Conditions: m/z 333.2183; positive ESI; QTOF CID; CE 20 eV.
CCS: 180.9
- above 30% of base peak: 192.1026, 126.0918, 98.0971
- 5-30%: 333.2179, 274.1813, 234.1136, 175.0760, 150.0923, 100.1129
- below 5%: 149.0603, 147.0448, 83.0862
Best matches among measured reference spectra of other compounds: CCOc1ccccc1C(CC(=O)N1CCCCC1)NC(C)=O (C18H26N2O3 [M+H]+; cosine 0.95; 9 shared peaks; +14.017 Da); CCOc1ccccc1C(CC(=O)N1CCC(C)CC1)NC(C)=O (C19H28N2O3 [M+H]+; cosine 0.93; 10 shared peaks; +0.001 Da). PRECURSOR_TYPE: [M+H]+. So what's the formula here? C19H28N2O3. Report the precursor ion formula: C19H29N2O3+. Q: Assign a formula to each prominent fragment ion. 234.1136 C13H16NO3+, 192.1026 C11H14NO2+, 126.0918 C7H12NO+, 100.1129 C6H14N+, 98.0971 C6H12N+. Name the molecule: N-[1-(2-ethoxyphenyl)-3-(2-methylpiperidin-1-yl)-3-oxopropyl]acetamide. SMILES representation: C1CCN(C(=O)CC(NC(C)=O)c2ccccc2OCC)C(C)C1.
